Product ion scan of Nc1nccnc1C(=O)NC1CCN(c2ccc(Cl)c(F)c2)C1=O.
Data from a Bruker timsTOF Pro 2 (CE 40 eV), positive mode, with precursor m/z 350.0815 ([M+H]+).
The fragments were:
over 30%: 94.0408; 158.0176 [C7H6ClFN+]; 212.0280 [C10H8ClFNO+] | 5 to 30%: 96.0563; 122.0357; 148.0552 [C9H7FN+]; 149.0639 [C9H8FN+]; 156.0017 [C7H4ClFN+]; 165.0778; 184.0334 [C9H8ClFN+] | up to 5%: 121.0511 [C5H5N4+]; 123.0440
CCS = 189.7
